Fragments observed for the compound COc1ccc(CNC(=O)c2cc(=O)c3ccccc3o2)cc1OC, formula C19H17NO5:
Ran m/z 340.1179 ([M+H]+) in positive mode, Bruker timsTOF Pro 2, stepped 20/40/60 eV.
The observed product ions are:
large [> 30 %] | 151.076 340.119
medium [5–30 %] | 91.055 107.050 135.045 147.045
small [≤ 5 %] | 77.039 89.039 90.046 106.042 136.052 166.087
